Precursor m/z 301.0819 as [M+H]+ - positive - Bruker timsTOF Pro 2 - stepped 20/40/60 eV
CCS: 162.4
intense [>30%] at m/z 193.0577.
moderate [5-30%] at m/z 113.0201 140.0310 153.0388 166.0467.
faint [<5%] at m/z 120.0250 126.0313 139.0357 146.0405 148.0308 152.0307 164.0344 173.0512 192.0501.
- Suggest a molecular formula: C13H14F2N2O2S
- Elemental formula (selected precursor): C13H15F2N2O2S+
- Determine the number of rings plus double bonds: 7
- Structural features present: methoxy; benzene ring; pyrazole; aryl fluoride
- What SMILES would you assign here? COCCS(=O)Cc1ccn(-c2ccc(F)cc2F)n1
